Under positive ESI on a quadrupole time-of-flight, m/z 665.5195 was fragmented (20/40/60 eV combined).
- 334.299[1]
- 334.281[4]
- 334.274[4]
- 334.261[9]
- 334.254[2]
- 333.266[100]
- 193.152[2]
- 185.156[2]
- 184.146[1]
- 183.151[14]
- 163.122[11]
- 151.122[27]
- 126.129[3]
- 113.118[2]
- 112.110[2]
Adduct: [2M+H]+
Neutral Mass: 332.2576
Formula: C19H32N4O
Fragments: 333.266 C19H33N4O+; 163.122 C10H15N2+; 151.122 C9H15N2+
Smiles: CC1CC(C)CN(C(=O)CN2CCc3c(nc(C(C)C)n3C)C2)C1
